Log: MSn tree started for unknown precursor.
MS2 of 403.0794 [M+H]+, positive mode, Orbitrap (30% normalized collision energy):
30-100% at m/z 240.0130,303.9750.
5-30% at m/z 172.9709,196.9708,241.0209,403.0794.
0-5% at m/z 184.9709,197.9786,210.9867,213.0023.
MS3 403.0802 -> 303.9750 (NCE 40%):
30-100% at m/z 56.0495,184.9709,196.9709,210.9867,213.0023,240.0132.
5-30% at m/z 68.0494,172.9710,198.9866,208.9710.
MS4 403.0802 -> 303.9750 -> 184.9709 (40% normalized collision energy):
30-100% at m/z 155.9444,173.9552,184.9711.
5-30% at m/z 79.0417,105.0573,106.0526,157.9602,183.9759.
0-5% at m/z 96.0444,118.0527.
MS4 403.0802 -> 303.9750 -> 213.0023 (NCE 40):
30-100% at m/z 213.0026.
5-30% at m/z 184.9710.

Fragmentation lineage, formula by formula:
C15H24BrN4O2S+ -(C6H13N)-> C9H11BrN3O2S+ -(C3H5NO2S)-> C6H6BrN2+
C15H24BrN4O2S+ -(C6H13N)-> C9H11BrN3O2S+ -(CHNO2S)-> C8H10BrN2+
Formula: C15H23BrN4O2S
Smiles: CC1CCN(S(=O)(=O)N2CCN(c3ccc(Br)cn3)CC2)CC1
Name: 1-(5-bromopyridin-2-yl)-4-[(4-methylpiperidin-1-yl)sulfonyl]piperazine
